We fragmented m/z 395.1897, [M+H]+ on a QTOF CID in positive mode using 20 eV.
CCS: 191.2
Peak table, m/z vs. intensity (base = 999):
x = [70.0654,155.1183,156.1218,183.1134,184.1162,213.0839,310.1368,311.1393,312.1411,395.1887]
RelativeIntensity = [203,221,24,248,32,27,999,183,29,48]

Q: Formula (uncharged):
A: C19H24F2N4O3
Q: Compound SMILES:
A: O=C1C(NC(=O)C2CCCN2C(=O)NC(C)C)CCN1c1c(F)cccc1F
